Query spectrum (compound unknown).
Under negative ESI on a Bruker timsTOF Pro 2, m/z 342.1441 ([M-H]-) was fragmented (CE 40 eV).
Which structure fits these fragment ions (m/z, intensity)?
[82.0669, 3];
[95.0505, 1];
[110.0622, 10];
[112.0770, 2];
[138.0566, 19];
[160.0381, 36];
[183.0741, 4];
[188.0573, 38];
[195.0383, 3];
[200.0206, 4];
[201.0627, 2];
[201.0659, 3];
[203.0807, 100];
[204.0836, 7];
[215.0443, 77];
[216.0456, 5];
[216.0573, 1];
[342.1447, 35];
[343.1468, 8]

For [M-H]- the neutral molecule weighs 342.1441 + 1.0073 = 343.1514.
51 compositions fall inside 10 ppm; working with C16H20F3N3O2 (+1.8 ppm; RDBE 7).
Observed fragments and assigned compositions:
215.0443 C9H6F3N2O-, loss of C7H13NO
203.0807 C9H10F3N2-, loss of C7H9NO2
188.0573 C8H7F3N2-, loss of C8H12NO2
183.0741 C9H9F2N2-, loss of C7H10FNO2
160.0381 C7H5F3N-, loss of C9H14N2O2
138.0566 C7H8NO2-, loss of C9H11F3N2
Match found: C16H20F3N3O2 / CN(C)c1ccc(C(F)(F)F)cc1NC(=O)C1CCCCC(=O)N1
